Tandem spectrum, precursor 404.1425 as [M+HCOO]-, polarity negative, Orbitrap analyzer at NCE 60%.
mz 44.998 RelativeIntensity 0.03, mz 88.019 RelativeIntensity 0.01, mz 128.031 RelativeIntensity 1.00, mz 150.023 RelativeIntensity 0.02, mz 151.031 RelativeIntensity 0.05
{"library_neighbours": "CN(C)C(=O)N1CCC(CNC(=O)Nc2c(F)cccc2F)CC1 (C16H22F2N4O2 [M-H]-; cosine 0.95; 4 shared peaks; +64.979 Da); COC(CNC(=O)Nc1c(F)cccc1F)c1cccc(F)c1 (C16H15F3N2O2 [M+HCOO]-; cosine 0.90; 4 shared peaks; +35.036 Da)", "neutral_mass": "359.1445", "formula": "C19H19F2N3O2", "smiles": "O=C(NCC1CC(=O)N(c2ccc(C)cc2)C1)Nc1c(F)cccc1F"}
